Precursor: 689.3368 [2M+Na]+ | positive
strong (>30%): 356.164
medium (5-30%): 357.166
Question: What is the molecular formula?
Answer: C19H24FNO3
Question: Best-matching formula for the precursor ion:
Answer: C38H48F2N2NaO6+
Question: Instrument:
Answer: Bruker timsTOF Pro 2
Question: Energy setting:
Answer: 60 eV
Question: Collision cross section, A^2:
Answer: 293.8
